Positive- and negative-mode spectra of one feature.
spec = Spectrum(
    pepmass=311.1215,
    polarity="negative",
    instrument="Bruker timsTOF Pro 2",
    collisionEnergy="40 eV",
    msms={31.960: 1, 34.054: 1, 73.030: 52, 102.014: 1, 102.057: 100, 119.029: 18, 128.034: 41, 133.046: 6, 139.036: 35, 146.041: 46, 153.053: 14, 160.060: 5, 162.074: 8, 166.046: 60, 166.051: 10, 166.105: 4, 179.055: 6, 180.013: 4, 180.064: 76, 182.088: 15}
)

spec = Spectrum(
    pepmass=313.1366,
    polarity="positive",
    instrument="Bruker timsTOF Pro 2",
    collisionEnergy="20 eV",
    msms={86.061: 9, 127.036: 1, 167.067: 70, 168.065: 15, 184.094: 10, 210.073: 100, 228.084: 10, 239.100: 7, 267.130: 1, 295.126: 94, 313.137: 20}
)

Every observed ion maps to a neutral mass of 312.1288 from 311.1215 as [M-H]-, 312.1293 from 313.1366 as [M+H]+.
1. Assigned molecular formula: C15H18F2N2O3
2. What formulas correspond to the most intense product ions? from the [M-H]- precursor, 180.064 C10H8F2N-, 166.046 C9H6F2N-, 146.041 C9H5FN-, 102.057 C4H8NO2-, 73.030 C3H5O2-
3. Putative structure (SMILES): CC(CNC(=O)N1CCc2c(F)cc(F)cc2C1C)C(=O)O
